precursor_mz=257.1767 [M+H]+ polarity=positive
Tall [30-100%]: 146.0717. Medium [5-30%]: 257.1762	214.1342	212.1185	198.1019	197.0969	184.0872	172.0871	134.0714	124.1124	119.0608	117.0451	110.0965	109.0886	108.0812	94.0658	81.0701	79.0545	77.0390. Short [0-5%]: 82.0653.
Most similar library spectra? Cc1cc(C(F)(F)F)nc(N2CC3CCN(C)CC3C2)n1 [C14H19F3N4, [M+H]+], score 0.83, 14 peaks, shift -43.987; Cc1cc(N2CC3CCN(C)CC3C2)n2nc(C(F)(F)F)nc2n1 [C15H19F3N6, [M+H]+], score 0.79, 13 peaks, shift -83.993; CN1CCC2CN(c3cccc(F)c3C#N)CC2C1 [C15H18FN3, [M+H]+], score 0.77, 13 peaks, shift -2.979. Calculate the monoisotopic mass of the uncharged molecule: 256.1688. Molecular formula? C15H20N4. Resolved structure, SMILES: c1(C)ccnc(N2CC3CCN(C)CC3C2)c1C#N. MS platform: Bruker timsTOF Pro 2. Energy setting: 40 eV. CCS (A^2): 156.2.
